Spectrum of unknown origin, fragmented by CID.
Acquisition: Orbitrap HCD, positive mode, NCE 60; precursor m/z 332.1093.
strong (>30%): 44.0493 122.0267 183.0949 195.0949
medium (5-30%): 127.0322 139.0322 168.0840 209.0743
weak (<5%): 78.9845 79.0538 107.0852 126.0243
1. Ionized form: [M+H]+
2. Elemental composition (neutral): C13H21N3O3S2
3. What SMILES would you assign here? CCC1CCc2nc(NC(=O)CN(C)S(C)(=O)=O)sc2C1
